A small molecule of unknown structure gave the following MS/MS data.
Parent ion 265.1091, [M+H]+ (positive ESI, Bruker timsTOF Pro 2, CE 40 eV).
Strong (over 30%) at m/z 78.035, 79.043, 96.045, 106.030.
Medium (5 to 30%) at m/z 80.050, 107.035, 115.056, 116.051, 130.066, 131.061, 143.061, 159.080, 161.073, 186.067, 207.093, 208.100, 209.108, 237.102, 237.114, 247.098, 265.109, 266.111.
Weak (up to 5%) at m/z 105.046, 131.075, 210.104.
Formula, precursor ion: C15H13N4O+. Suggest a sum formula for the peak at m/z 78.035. C5H4N+. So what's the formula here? C15H12N4O. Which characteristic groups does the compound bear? amide; benzene ring; pyridine; pyrazole. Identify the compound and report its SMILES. c1ccc(-c2ccn[nH]2)cc1NC(=O)c1ccncc1.
